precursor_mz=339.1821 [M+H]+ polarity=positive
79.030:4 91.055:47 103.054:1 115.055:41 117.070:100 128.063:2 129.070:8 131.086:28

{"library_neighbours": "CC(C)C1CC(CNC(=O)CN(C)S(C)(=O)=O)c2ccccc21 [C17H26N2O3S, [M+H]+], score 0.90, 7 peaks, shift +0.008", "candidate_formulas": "C13H28Cl2N6 (-1.3 ppm), C19H22N4O2 (+1.6 ppm), C16H26ClF3N2 (+3.4 ppm), C13H24F2N4O4 (-5.1 ppm), C16H32ClO3P (-8.7 ppm); 38 CHNOPSFCl formulas within 10 ppm", "formula": "C19H22N4O2", "precursor_ion": "C19H23N4O2+", "diagnostic_ions": "91.055 = benzyl/tropylium", "rdbe": "11", "smiles": "CC(C)C1CC(CNC(=O)c2nccnc2C(N)=O)c2ccccc21", "name": "N2-{[(1R,3S)-3-(propan-2-yl)-2,3-dihydro-1H-inden-1-yl]methyl}pyrazine-2,3-dicarboxamide", "instrument": "Bruker timsTOF Pro 2", "collision_energy": "60 eV", "ccs": "177.8"}
